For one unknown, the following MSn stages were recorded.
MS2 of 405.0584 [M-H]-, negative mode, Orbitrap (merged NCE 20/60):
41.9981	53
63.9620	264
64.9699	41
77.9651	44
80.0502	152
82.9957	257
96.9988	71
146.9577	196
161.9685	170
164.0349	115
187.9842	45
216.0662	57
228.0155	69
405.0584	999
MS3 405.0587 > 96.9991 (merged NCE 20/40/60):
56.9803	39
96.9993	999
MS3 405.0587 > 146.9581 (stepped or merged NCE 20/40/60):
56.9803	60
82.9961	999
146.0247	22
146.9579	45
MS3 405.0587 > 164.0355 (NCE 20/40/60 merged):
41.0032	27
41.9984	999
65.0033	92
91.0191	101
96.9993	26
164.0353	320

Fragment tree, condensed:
C18H17N2O5S2- -(C14H14NO5S)-> C4H3NS-
C18H17N2O5S2- -(C14H14N2O3)-> C4H3O2S2-
C18H17N2O5S2- -(C10H11NO2S2)-> C8H6NO3-
formula	C18H18N2O5S2
smiles	O=C(c1ccc2c(c1)OCO2)N1CC2CC1CC2NS(=O)(=O)c1cccs1
